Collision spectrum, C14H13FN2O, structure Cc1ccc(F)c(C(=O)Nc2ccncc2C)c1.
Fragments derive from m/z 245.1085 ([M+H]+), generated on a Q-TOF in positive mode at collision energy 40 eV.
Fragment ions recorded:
peak_mz | I(rel)
---: | ---:
83.029 | 10
109.045 | 55
110.060 | 40
136.056 | 3
137.040 | 100
